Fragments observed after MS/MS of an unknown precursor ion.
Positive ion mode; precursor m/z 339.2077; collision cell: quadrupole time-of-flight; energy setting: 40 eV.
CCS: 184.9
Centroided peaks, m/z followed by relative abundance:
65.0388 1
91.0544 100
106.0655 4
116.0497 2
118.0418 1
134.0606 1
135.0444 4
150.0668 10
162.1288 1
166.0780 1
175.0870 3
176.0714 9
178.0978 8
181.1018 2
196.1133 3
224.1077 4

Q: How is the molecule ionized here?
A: [M+H]+
Q: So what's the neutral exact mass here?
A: 338.1994
Q: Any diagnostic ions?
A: 91.0544 = benzyl/tropylium
Q: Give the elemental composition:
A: C21H26N2O2
Q: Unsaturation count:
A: 10
Q: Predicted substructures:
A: amide; benzene ring
Q: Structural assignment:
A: O=C(c1ccc(CNC(C)=O)cc1)N(Cc1ccccc1)C(C)CC
